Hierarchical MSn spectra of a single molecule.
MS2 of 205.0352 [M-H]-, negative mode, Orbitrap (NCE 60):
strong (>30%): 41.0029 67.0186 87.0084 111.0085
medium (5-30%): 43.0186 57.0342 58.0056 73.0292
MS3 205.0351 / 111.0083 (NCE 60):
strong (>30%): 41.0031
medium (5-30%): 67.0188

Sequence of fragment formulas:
C7H9O7-, minus C2H6O4 gives C5H3O3-
Formula	C7H10O7
Class	Tricarboxylic acids and derivatives
Smiles	COC(=O)CC(O)(CC(=O)O)C(=O)O
Reported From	Opuntia ficus-indica
